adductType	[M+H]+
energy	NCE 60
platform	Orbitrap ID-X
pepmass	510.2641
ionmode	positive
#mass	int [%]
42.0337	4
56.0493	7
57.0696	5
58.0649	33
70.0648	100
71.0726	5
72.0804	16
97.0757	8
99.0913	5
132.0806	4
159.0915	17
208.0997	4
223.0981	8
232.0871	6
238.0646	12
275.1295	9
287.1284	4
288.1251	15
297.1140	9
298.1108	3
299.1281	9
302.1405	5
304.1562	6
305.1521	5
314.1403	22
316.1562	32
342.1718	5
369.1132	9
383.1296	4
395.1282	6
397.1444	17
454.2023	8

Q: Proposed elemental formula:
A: C26H35N7O2S
Q: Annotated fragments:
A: 316.1562 C19H18N5+; 314.1403 C19H16N5+; 159.0915 C10H11N2+; 70.0648 C4H8N+; 58.0649 C3H8N+
Q: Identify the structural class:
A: Piperazines
Q: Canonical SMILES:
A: Cc1cnc(Nc2ccc(N3CCN(C)CC3)cc2)nc1Nc1cccc(S(=O)(=O)NC(C)(C)C)c1
